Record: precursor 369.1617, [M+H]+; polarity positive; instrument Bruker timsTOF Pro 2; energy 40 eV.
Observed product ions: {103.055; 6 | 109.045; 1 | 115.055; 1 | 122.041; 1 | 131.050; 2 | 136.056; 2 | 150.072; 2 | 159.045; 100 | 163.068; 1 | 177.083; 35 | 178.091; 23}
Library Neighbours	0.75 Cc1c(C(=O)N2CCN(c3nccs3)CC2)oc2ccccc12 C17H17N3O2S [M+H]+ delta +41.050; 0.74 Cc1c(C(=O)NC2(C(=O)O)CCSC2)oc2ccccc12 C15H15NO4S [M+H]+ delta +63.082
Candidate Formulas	C21H21FN2O3 (+2.2 ppm), C13H25FN4O5S (+4.0 ppm), C10H21FN8O6 (-6.5 ppm), C10H23F3N4O7 (+6.9 ppm), C10H25N8O3PS (+9.9 ppm); 82 CHNOPSFCl formulas within 10 ppm
Formula	C21H21FN2O3
Groups	amide, methoxy, aniline nitrogen, benzene ring, piperazine, furan, aryl fluoride
Smiles	COCc1c(C(=O)N2CCN(c3ccccc3F)CC2)oc2ccccc12
